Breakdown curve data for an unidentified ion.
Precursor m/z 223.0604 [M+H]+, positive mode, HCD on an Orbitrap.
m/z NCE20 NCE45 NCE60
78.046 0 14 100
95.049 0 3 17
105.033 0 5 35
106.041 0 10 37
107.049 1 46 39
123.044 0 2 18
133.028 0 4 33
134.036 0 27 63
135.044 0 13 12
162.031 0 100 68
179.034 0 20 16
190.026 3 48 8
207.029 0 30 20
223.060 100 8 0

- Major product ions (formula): 207.029 C10H7O5+; 190.026 C10H6O4+; 179.034 C9H7O4+; 162.031 C9H6O3+; 135.044 C8H7O2+; 134.036 C8H6O2+; 133.028 C8H5O2+
- Elemental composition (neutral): C11H10O5
- Suggested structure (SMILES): COc1cc2ccc(=O)oc2c(O)c1OC
- What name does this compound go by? Fraxidin
